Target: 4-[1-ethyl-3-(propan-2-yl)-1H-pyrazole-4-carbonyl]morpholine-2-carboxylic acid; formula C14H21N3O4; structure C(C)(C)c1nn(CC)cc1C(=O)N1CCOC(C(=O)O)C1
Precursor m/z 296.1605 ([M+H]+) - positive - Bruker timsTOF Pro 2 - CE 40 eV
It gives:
84.046 : 30 C4H6NO+
86.060 : 188 C4H8NO+
95.025 : 344
96.045 : 83 C5H6NO+
97.077 : 66 C5H9N2+
109.040 : 31
109.077 : 63 C6H9N2+
110.060 : 31
111.057 : 27
112.041 : 53 C5H6NO2+
119.061 : 65 C7H7N2+
123.056 : 999 C6H7N2O+
130.051 : 199 C5H8NO3+
137.072 : 553 C7H9N2O+
137.108 : 91 C8H13N2+
139.124 : 89 C8H15N2+
147.092 : 50 C9H11N2+
165.103 : 829 C9H13N2O+
268.166 : 137 C13H22N3O3+
296.161 : 149 C14H22N3O4+
